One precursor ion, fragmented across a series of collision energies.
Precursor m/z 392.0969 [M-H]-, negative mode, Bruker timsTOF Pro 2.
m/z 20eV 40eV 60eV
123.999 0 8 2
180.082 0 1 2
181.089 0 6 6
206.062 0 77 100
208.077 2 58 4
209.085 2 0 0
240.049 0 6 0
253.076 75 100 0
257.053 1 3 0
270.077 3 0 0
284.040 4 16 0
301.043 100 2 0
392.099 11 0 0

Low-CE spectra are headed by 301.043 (C15H11NO4S-); high-CE spectra are headed by 206.062 (C14H8NO-).
Q: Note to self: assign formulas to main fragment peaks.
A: 301.043 C15H11NO4S-, 284.040 C15H10NO3S-, 253.076 C15H11NO3-, 208.077 C14H10NO-, 206.062 C14H8NO-
Q: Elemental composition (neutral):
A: C22H19NO4S
Q: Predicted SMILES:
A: N(C(=O)c1cccc(C(=O)O)c1)c1cccc(CS(=O)Cc2ccccc2)c1
